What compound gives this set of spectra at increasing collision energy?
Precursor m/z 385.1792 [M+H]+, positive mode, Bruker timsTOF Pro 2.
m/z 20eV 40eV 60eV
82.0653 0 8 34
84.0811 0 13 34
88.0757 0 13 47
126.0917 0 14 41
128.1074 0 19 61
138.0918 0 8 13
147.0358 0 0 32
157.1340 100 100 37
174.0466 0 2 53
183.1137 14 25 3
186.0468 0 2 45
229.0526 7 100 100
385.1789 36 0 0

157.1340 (C8H17N2O+) dominates at low energy and 229.0526 (C11H6FN4O+) at high energy.
Q: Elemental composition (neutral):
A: C19H21FN6O2
Q: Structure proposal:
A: CN1CCOC2CCN(C(=O)Nc3ccn(-c4cccc(F)c4C#N)n3)CC21
